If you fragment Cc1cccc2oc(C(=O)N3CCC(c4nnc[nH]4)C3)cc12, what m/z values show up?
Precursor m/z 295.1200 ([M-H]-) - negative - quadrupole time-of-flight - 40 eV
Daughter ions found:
108.056:100 131.049:16 132.046:9 133.066:3 145.066:3
Collision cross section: 193.0
